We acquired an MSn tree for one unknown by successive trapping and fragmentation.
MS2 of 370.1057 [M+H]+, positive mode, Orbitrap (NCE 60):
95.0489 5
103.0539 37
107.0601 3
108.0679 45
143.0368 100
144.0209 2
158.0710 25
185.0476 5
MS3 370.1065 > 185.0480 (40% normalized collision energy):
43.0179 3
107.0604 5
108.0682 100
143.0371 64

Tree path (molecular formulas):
C18H17ClN5O2+ -(C10H7N3O)-> C8H10ClN2O+
FORMULA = C18H16ClN5O2
SMILES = CC(=O)Nc1cc(NC(=O)Cc2cnn(-c3ccccc3)n2)ccc1Cl
